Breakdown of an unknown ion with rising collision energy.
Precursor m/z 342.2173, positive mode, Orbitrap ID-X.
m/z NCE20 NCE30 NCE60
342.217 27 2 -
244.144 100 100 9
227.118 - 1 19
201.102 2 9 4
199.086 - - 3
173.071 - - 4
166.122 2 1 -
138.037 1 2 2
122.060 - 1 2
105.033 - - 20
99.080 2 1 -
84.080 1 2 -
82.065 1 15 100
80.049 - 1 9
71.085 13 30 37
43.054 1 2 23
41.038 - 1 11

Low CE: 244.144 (C14H18N3O+) most intense. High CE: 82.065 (C5H8N+) most intense.
1. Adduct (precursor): [M+H]+
2. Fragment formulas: 244.144 C14H18N3O+, 227.118 C14H15N2O+, 105.033 C7H5O+, 82.065 C5H8N+, 71.085 C5H11+, 43.054 C3H7+, 41.038 C3H5+
3. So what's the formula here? C20H27N3O2
4. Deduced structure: CCC(CC)C(=O)N1CCC(Cc2nnc(-c3ccccc3)o2)CC1
